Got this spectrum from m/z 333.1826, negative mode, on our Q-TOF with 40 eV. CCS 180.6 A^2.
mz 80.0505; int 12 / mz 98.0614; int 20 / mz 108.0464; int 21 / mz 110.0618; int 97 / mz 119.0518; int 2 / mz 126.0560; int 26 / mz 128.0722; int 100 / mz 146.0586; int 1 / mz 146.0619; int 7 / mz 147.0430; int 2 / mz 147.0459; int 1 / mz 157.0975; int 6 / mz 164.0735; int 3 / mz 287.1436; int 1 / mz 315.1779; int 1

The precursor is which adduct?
[M-H]-
What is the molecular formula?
C18H26N2O4
Fragment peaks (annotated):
128.0722 C6H10NO2-; 126.0560 C6H8NO2-; 110.0618 C6H8NO-
Note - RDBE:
7
Canonical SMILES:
CCOc1ccccc1CCC(=O)NCC1(C(N)=O)CCOCC1
